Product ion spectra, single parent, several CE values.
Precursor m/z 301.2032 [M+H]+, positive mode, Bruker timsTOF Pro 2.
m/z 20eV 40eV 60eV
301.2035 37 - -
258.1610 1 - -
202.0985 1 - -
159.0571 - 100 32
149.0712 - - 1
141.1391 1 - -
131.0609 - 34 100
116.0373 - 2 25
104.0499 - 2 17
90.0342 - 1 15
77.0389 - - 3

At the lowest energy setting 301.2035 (C17H25N4O+) is the base peak; at the highest, 131.0609 (C8H7N2+) is.
{"fragments": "159.0571 C9H7N2O+, 131.0609 C8H7N2+, 116.0373 C7H4N2+", "formula": "C17H24N4O", "smiles": "CCC(C)N1CCN(C(=O)c2ccc3c(c2)ncn3C)CC1"}
